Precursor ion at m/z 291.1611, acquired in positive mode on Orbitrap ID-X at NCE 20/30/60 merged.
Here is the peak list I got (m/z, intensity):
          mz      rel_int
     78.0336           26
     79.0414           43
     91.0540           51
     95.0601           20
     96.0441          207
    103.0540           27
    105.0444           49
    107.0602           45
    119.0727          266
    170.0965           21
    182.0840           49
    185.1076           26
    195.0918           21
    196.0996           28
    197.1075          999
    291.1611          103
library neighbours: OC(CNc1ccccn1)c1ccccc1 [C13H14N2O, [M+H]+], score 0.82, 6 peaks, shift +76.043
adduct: [M+H]+
formula: C18H18N4
diagnostic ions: 91.0540 = benzyl/tropylium
class: Benzylamines
smiles: c1ccc(NCc2ccc(CNc3ccccn3)cc2)nc1
